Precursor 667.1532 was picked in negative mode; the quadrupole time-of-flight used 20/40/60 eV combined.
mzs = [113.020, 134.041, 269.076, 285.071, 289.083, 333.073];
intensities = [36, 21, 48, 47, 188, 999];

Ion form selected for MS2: [2M-H]-. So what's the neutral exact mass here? 334.0799. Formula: C13H16F2N2O4S. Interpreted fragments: 289.083 C12H15F2N2O2S-, 269.076 C12H14FN2O2S-. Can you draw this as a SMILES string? CC(C(=O)O)N1CCN(S(=O)(=O)c2c(F)cccc2F)CC1.
